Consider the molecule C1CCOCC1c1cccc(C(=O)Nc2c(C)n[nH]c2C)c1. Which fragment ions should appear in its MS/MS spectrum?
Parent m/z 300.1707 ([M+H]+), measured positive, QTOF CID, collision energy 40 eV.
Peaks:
peak_mz <- c(189.092, 171.082, 145.102, 128.063, 117.071, 91.055, 119.050, 110.072, 136.051, 105.071, 143.086, 282.161, 115.055, 143.050, 159.082, 95.061, 118.043, 131.086, 161.097, 130.079)
I <- c(100, 33, 24, 23, 23, 23, 20, 20, 18, 15, 15, 10, 9, 9, 9, 7, 6, 6, 6, 6)
label <- c("C12H13O2+", "C12H11O+", "C11H13+", "C10H8+", "C9H9+", "C7H7+", "C8H7O+", "C5H8N3+", "C6H6N3O+", "C8H9+", "C11H11+", "C17H20N3O+", "C9H7+", "C10H7O+", "C11H11O+", "C5H7N2+", "C6H4N3+", "C10H11+", "C11H13O+", "C10H10+")
